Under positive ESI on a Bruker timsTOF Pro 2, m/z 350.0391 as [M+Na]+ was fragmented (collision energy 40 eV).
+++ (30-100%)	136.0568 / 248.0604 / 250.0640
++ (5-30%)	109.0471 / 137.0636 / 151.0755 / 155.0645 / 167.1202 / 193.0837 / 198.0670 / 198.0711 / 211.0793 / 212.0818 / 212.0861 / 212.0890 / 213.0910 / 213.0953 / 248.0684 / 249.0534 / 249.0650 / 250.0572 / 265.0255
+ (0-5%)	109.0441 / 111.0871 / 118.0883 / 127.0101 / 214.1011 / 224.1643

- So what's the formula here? C15H15ClFNO2S
- Propose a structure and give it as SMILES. c1ccc(Cl)c(CNc2ccc(F)cc2CS(C)(=O)=O)c1
- Which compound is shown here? N-[(2-chlorophenyl)methyl]-4-fluoro-2-(methanesulfonylmethyl)aniline
